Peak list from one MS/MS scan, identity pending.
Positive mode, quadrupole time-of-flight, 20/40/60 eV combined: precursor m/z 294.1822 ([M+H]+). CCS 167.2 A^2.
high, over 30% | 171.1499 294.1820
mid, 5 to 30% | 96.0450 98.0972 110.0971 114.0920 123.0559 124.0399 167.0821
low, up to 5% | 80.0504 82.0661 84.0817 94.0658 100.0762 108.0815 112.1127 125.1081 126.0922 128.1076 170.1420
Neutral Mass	293.1739
Precursor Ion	C15H24N3O3+
Fragments	171.1499 C9H19N2O+, 124.0399 C6H6NO2+, 110.0971 C7H12N+
Diagnostic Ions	84.0817 = tetrahydropyridinium (piperidine type)
Formula	C15H23N3O3
Rdbe	6
Groups	amide, tertiary amine, piperidine, morpholine
Smiles	CCN1CCC2OCCN(C(=O)Cc3cc(C)on3)C2C1
